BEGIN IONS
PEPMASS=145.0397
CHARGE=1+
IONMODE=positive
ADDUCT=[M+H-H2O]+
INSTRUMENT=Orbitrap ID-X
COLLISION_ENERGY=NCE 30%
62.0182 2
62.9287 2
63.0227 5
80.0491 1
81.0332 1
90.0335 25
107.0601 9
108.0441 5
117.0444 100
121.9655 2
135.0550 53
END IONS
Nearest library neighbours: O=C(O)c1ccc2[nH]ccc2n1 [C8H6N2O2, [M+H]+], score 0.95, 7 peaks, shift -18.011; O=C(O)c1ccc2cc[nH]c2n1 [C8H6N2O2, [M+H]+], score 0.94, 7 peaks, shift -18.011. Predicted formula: C8H6N2O2.
